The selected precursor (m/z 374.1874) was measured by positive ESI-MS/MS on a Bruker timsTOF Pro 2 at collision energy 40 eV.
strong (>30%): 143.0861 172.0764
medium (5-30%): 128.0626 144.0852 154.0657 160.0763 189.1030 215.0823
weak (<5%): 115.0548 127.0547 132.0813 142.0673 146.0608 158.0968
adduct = [M+H]+
formula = C23H23N3O2
smiles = O=C(NCC1C2Cc3ccccc3C12)N1CCC2(C1)C(=O)Nc1ccccc12
